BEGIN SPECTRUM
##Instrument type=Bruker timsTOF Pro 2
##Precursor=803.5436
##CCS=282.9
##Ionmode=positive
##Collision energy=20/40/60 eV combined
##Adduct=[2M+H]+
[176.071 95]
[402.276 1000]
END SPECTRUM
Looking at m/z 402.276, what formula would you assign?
C23H36N3O3+
Predicted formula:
C23H35N3O3
Suggested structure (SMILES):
CC(=O)Nc1cc(C(=O)N2CCC(CCN3CC(C)OC(C)C3)CC2)ccc1C
